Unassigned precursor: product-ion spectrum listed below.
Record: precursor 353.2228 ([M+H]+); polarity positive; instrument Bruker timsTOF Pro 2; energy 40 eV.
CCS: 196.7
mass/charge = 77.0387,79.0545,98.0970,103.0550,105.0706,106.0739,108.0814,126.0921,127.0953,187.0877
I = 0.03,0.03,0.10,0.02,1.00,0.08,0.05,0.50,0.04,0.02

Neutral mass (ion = [M+H]+): 353.2228 - 1.0073 = 352.2155 Da.
10 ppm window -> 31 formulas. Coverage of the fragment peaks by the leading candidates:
C22H28N2O2 +1.3 ppm, 93%
C19H29FN2O3 -2.0 ppm, 92%
C15H25FN8O +5.6 ppm, 93%
C19H32N2O2S -8.3 ppm, 92%
Result: C22H28N2O2 (+1.3 ppm, RDBE 10). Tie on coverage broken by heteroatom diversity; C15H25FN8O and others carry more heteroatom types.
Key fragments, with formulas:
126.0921 C7H12NO+, loss of C15H17NO
108.0814 C7H10N+, loss of C15H19NO2
105.0706 C8H9+, loss of C14H20N2O2
98.0970 C6H12N+, loss of C16H17NO2
Fragment-to-structure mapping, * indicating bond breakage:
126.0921 *C(=O)C1CCN(C)CC1
108.0814 *NCc1ccc(*)cc1
105.0706 *Cc1cccc(C)c1
98.0970 *C1CCN(C)CC1
Solution: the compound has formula C22H28N2O2 and SMILES Cc1cccc(COc2ccc(CNC(=O)C3CCN(C)CC3)cc2)c1.
